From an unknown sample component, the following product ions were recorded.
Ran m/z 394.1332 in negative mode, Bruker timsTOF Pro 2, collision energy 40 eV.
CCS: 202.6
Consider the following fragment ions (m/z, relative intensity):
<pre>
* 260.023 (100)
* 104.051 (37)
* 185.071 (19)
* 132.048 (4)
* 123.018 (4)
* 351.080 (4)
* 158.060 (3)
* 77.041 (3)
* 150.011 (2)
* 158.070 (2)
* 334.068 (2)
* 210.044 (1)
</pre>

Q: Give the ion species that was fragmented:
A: [M-H]-
Q: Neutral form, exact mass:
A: 395.1401
Q: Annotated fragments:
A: 351.080 C19H14ClN3O2-; 260.023 C12H7ClN3O2-; 185.071 C11H9N2O-; 123.018 C5H3N2O2-; 104.051 C7H6N-
Q: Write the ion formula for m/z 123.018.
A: C5H3N2O2-
Q: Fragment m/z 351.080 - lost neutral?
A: C3H7
Q: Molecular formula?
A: C22H22ClN3O2
Q: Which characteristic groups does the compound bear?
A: amide, benzene ring, aryl chloride
Q: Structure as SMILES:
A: CC(C)C(NC(=O)c1ccc(=O)n(Cc2ccccc2)n1)c1ccc(Cl)cc1
